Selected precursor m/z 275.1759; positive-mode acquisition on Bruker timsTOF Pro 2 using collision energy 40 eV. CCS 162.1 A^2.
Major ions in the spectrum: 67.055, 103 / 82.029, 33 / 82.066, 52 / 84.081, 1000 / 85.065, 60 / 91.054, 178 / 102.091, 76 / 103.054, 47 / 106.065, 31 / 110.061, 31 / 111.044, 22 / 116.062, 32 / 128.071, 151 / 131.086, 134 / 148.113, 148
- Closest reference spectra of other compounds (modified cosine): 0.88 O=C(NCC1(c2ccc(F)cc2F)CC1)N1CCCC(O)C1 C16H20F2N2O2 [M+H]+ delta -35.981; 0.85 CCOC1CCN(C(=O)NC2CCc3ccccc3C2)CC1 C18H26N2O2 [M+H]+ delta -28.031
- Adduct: [M+H]+
- Formula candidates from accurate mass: C9H22N8S (-0.7 ppm), C16H22N2O2 (+1.8 ppm), C15H27ClO2 (-4.9 ppm); 8 CHNOPSFCl formulas within 10 ppm
- Formula: C16H22N2O2
- Best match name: 3-hydroxy-N-[(1-phenylcyclopropyl)methyl]piperidine-1-carboxamide
- Resolved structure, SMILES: O=C(NCC1(c2ccccc2)CC1)N1CCCC(O)C1
